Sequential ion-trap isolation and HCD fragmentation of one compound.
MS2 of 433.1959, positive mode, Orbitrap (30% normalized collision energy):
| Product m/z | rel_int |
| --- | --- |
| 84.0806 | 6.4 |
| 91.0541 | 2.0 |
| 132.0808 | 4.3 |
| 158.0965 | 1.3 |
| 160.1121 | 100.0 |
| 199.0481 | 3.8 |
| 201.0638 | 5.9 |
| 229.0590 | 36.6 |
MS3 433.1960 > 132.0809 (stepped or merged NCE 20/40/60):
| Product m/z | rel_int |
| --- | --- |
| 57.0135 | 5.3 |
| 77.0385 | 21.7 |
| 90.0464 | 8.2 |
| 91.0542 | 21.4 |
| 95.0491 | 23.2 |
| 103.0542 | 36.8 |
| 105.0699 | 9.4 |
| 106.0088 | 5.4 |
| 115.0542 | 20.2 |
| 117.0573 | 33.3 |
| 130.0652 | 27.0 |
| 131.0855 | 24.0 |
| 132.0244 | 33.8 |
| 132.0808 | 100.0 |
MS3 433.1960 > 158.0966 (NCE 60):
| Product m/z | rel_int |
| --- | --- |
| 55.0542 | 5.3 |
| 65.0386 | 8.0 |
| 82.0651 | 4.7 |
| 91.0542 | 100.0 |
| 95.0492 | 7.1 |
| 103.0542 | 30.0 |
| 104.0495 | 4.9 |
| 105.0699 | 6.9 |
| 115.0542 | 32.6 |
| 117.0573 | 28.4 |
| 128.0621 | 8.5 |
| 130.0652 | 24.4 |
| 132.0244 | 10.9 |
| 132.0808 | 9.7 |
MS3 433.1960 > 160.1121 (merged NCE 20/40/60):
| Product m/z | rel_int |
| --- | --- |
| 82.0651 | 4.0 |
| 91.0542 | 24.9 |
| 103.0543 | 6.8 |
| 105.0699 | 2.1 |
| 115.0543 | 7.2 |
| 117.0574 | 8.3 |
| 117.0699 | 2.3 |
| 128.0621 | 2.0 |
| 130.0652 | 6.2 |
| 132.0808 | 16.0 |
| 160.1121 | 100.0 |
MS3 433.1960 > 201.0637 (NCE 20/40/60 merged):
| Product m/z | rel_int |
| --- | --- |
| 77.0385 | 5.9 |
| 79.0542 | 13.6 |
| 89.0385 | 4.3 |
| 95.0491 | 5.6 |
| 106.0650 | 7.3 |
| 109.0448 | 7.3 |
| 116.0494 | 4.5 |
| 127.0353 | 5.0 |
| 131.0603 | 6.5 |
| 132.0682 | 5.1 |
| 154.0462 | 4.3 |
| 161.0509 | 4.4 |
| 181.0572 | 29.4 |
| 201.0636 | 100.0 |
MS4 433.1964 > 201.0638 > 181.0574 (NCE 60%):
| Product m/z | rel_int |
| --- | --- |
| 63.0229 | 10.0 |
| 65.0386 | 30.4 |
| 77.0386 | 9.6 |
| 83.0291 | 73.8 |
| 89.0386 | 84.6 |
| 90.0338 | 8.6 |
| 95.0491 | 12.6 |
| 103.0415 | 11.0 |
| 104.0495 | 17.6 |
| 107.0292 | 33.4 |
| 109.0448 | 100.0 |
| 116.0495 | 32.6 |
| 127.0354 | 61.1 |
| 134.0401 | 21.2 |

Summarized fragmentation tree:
C21H24F3N6O+ -(C12H14F3N5O)-> C9H10N+
C21H24F3N6O+ -(C10H12F3N5O)-> C11H12N+
C21H24F3N6O+ -(C10H10F3N5O)-> C11H14N+
{"adduct": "[M+H]+", "formula": "C21H23F3N6O", "name": "Vofopitant", "smiles": "COc1ccc(-n2nnnc2C(F)(F)F)cc1CNC1CCCNC1c1ccccc1"}
